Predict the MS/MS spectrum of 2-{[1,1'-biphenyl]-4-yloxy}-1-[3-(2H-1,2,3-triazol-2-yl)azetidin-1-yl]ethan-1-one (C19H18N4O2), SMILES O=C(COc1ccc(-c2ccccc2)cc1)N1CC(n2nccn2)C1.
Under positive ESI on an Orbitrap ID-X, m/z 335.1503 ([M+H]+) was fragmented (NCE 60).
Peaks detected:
strong (>30%): 56.0494 [C3H6N+] 68.0494 [C4H6N+] 152.0620 [C12H8+] 153.0698 [C12H9+] 155.0855 [C12H11+] 170.0727 [C12H10O+] 183.0806 [C13H11O+]
medium (5-30%): 42.0338 [C2H4N+] 43.0417 [C2H5N+] 55.0416 [C3H5N+] 69.0572 [C4H7N+] 70.0399 [C2H4N3+] 71.0365 [C3H5NO+] 95.0479 [C4H5N3+] 96.0555 [C4H6N3+] 97.0521 [C5H7NO+] 154.0776 [C12H10+] 165.0700 [C13H9+] 171.0804 [C12H11O+] 181.0763
